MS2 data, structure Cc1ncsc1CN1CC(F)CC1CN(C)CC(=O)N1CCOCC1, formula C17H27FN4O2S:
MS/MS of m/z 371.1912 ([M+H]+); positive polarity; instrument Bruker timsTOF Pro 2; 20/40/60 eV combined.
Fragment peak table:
++ 5 to 30% at m/z 85.011 102.072.
+++ over 30% at m/z 112.022 213.086 371.192.
Ion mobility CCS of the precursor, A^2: 184.9
